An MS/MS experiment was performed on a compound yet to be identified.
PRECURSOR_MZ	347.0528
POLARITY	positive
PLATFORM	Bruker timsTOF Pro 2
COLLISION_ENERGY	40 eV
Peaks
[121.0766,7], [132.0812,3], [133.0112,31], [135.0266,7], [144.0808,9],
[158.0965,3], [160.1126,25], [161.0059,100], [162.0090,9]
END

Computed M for [M+H]+: 347.0528 - 1.0073 = 346.0455
Neutral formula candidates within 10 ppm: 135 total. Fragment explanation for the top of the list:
C16H12ClFN4S 0.0 ppm, 100%
C13H15FN2O4S2 -0.6 ppm, 100%
C14H14ClF2N2O2P +1.7 ppm, 100%
C16H14N2O3S2 +2.7 ppm, 100%
Fragment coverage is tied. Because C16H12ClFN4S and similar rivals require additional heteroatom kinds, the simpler C16H14N2O3S2 is chosen (+2.7 ppm; RDBE 11).
Taking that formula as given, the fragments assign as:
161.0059 C9H5OS+, loss of C7H10N2O2S
135.0266 C8H7S+, loss of C8H8N2O3S
133.0112 C8H5S+, loss of C8H10N2O3S
Substructure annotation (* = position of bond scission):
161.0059 *C(=O)c1ccc2sccc2c1
135.0266 *c1ccc2sccc2c1
133.0112 *c1ccc2sccc2c1
Hit: N-[4-(methylsulfamoyl)phenyl]-1-benzothiophene-5-carboxamide, C16H14N2O3S2, CNS(=O)(=O)c1ccc(NC(=O)c2ccc3sccc3c2)cc1
